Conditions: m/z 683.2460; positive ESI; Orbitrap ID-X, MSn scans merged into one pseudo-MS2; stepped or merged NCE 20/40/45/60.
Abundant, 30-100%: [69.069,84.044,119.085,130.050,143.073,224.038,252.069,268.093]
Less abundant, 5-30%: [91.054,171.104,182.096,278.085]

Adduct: [M+H]+
Formula: C35H42N2O8S2
Fragments: 252.069 C12H14NO3S+, 224.038 C10H10NO3S+, 143.073 C10H9N+, 119.085 C9H11+, 69.069 C5H9+
Rdbe: 16
Smiles: CCN1C(=CC=CC=CC=CC2=[N+](CCCCCC(=O)O)c3ccc(S(=O)(=O)O)cc3C2(C)C)C(C)(C)c2cc(S(=O)(=O)[O-])ccc21
